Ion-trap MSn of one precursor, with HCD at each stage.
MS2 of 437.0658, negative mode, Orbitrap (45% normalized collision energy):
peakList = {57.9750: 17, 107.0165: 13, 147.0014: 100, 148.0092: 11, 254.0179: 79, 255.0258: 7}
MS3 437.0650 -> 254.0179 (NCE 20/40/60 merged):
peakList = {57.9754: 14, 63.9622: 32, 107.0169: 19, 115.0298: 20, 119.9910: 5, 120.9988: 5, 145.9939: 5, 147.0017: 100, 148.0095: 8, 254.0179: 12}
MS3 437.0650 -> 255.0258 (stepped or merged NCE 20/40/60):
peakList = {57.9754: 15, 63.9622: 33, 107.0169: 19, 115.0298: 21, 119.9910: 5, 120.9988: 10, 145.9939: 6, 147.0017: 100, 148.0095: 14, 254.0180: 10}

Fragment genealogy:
C19H21N2O4S3- -(C9H11O2S)-> C10H10N2O2S2-
C19H21N2O4S3- -(C9H10O2S)-> C10H11N2O2S2-
Ionization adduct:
[M-H]-
What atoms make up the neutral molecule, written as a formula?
C19H22N2O4S3
Structure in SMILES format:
CCCS(=O)(=O)c1nc2ccc(NS(=O)(=O)Cc3cc(C)ccc3C)cc2s1
Give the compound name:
1-(2,5-DIMETHYLPHENYL)-N-[2-(PROPANE-1-SULFONYL)-1,3-BENZOTHIAZOL-6-YL]METHANESULFONAMIDE
